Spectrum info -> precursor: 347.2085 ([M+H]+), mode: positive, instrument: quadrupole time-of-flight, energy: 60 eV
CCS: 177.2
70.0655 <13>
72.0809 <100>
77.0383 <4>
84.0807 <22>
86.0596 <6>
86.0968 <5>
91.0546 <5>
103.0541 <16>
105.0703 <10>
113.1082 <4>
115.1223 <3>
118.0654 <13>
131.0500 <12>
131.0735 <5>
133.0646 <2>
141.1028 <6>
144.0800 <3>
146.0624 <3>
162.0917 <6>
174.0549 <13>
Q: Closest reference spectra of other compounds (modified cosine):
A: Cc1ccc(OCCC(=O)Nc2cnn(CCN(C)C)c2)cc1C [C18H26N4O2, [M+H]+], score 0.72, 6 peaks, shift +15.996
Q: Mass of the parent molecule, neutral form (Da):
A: 346.2005
Q: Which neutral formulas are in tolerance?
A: C18H26N4O3 (+2.1 ppm), C13H27ClN8O (+4.6 ppm), C15H27F5N2O (-9.0 ppm), C18H31FO3S (+9.9 ppm); 28 CHNOPSFCl formulas within 10 ppm
Q: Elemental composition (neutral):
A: C18H26N4O3
Q: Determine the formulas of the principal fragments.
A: 174.0549 C10H8NO2+; 103.0541 C8H7+; 84.0807 C5H10N+; 72.0809 C4H10N+; 70.0655 C4H8N+
Q: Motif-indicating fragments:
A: 91.0546 = benzyl/tropylium
Q: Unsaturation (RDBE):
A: 8
Q: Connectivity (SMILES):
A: CCN1CCCN(C(=O)NCCc2cccc(C(=O)NC)c2)CC1=O
